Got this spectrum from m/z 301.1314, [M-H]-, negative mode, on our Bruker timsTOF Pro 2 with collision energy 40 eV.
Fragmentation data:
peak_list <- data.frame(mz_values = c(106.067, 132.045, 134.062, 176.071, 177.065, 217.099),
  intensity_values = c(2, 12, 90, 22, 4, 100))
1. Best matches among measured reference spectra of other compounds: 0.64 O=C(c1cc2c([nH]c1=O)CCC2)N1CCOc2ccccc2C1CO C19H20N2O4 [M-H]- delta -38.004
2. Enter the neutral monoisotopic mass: 302.1379
3. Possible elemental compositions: C15H18N4O3 (+2.6 ppm), C13H20F2N4S (+3.3 ppm), C7H23ClN8OS (-5.7 ppm), C10H24FN2O5P (-6.7 ppm), C14H22O7 (+7.0 ppm); 32 CHNOPSFCl formulas within 10 ppm
4. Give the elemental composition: C15H18N4O3
5. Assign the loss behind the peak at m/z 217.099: C3H4N2O
6. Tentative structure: C(C)(C)(NC(=O)c1cc2c([nH]c1=O)CCC2)c1nc(C)no1
